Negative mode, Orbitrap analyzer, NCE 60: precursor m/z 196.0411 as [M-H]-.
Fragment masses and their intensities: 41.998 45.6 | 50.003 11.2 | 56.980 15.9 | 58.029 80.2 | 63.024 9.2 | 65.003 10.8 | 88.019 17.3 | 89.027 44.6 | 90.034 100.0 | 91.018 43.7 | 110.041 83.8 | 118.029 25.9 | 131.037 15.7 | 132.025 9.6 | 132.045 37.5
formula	C9H8FNO3
smiles	CC(=O)Nc1cc(C(=O)O)ccc1F
name	3-acetamido-4-fluorobenzoic acid
